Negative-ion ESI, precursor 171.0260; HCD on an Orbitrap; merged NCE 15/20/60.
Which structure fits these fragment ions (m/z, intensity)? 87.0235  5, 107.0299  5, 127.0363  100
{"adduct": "[M-H]-", "formula": "C8H6F2O2", "smiles": "O=C(O)Cc1ccc(F)c(F)c1", "name": "3,4-Difluorophenylacetic acid"}
